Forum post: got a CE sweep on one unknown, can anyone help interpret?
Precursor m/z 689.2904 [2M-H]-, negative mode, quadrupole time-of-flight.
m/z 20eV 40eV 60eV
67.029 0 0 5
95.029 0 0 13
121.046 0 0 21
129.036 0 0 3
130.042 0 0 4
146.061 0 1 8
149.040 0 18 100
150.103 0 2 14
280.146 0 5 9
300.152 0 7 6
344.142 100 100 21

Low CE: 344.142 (C18H19FN3O3-) most intense. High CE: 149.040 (C9H6FO-) most intense.
{"formula": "C18H20FN3O3", "smiles": "O=C(O)c1cnn(C2CCN(C(=O)CCc3ccccc3F)CC2)c1"}
